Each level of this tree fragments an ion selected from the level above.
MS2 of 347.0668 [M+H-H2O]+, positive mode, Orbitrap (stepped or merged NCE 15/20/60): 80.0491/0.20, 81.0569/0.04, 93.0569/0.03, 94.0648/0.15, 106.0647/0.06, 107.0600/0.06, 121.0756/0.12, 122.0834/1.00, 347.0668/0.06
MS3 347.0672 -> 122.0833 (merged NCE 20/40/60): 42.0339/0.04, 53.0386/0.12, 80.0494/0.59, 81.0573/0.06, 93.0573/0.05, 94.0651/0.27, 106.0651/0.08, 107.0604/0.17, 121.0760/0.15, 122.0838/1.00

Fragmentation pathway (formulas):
C14H14F3N2O3S+ -(C7H4F3O3S)-> C7H10N2+
Formula	C14H15F3N2O4S
Smiles	Cn1cccc1C(O)CNS(=O)(=O)c1ccc(OC(F)(F)F)cc1
